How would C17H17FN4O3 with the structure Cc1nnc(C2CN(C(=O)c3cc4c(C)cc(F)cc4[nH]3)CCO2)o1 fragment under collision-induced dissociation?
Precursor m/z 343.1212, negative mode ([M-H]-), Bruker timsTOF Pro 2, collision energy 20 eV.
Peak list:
343.1218: 100 [C17H16FN4O3-], 259.0896: 35 [C14H12FN2O2-], 231.0949: 9 [C13H12FN2O-], 217.0786: 96 [C12H10FN2O-], 215.1011: 4 [C13H12FN2-], 215.0967: 2, 192.0469: 51, 148.0574: 12 [C9H7FN-], 125.0355: 35 [C5H5N2O2-], 83.0254: 36 [C3H3N2O-]
